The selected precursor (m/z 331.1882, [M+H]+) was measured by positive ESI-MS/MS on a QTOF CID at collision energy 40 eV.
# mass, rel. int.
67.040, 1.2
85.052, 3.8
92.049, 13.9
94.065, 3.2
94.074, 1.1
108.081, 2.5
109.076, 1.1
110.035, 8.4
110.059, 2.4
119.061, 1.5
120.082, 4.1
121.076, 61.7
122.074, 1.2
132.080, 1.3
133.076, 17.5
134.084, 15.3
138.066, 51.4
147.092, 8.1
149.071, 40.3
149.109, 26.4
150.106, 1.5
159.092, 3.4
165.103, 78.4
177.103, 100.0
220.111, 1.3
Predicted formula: C16H22N6O2. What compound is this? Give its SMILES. CCn1cc(NC(=O)NCc2cccnc2N2CCOCC2)cn1.
